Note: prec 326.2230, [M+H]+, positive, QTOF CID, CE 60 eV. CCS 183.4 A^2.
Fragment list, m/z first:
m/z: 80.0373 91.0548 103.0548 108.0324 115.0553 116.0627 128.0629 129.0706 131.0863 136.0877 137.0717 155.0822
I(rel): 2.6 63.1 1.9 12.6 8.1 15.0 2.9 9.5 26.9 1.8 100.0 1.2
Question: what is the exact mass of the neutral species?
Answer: 325.2154
Question: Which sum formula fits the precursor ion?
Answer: C20H28N3O+
Question: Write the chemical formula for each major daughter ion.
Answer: 137.0717 C7H9N2O+; 131.0863 C10H11+; 91.0548 C7H7+
Question: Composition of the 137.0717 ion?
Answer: C7H9N2O+
Question: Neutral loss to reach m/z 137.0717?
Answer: C13H19N
Question: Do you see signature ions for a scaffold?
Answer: 91.0548 = benzyl/tropylium
Question: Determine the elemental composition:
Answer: C20H27N3O
Question: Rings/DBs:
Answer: 9
Question: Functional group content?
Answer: amide; benzene ring; pyrazole
Question: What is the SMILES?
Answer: CCCc1cc(C(=O)N(CCC)C2CCc3ccccc3C2)[nH]n1
